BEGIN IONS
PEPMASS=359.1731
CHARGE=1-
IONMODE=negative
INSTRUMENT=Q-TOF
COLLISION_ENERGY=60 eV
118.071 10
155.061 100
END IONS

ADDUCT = [M+HCOO]-
CANDIDATE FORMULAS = C17H22N4O2 (+2.0 ppm), C12H22F4N4O (+6.1 ppm), C12H28FN2O4P (-6.9 ppm), C15H21F3N4 (+9.8 ppm); 28 CHNOPSFCl formulas within 10 ppm
FORMULA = C17H22N4O2
PRECURSOR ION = C18H23N4O4-
FRAGMENTS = 155.061 C10H7N2-
RDBE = 9
SMILES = CC(NC(=O)NCC(C)(C)O)c1ccc(-c2cncnc2)cc1
